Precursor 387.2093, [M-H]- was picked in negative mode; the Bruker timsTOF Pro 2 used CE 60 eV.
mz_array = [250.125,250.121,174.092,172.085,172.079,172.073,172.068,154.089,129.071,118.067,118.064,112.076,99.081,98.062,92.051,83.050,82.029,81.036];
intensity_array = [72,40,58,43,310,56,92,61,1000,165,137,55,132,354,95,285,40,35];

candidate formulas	C22H29FN2O3 (+0.9 ppm), C16H35Cl2FN4O (-1.6 ppm), C15H26F2N8O2 (+4.9 ppm), C16H31F3N2O5 (-5.0 ppm), C12H33FN8OS2 (-9.5 ppm); 66 CHNOPSFCl formulas within 10 ppm
formula	C22H29FN2O3
fragments	129.071 C10H9-, 98.062 C5H8NO-, 83.050 C5H7O-
groups	amide, alcohol, benzene ring, piperidine
smiles	c1cc2c(cc1C(=O)N1CCC(O)(CNC(=O)C(F)C(C)C)CC1)CCC=C2
